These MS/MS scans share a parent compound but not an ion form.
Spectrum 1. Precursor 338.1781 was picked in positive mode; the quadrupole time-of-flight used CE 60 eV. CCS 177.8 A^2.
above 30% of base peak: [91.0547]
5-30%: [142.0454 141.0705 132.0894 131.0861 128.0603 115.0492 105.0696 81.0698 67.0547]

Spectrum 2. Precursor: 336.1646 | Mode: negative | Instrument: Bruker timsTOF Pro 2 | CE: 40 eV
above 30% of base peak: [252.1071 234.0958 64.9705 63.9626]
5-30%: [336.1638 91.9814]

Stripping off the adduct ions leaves 337.1708 from 338.1781 as [M+H]+, 337.1719 from 336.1646 as [M-H]-.
formula: C18H27NO3S
fragments: from the [M+H]+ precursor, 131.0861 C10H11+, 128.0603 C10H8+, 105.0696 C8H9+, 91.0547 C7H7+, 67.0547 C5H7+
smiles: O=S(=O)(NCC1CCC(c2ccccc2)CC1)C1CCOCC1
name: N-[(4-phenylcyclohexyl)methyl]oxane-4-sulfonamide
